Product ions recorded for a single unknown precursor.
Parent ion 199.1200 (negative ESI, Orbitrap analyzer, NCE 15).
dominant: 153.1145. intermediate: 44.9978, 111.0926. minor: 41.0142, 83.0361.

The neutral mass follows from [M+HCOO]- as 199.1200 - 44.9982 = 154.1218 Da.
The 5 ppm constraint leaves C7H14N4 alone (-0.3 ppm, RDBE 3).
Can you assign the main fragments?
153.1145 C7H13N4-, loss of formic acid from the adduct (CH2O2)
111.0926 C6H11N2-, loss of C2H4N2O2
Pieces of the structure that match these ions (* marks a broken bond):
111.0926 *C(N)=NC(C)(C)CC
What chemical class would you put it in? Organic nitrogen compounds > Organonitrogen compounds > Guanidines
Identified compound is Guancydine; C7H14N4; CCC(C)(C)N=C(N)NC#N
Mirror-image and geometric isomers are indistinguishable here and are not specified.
